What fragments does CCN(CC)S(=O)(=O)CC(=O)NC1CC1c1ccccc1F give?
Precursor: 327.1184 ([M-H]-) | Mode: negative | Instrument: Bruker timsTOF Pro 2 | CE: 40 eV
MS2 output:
# 0-5%
94.0289 [C5H4NO-] 131.0491 179.0759
# 5-30%
63.9622 [O2S-] 95.0300 [C6H4F-] 107.0040 150.0585 [C5H12NO2S-]
# 30-100%
78.9860 [CH3O2S-] 122.0276 [C3H8NO2S-]
CCS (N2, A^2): 177.0
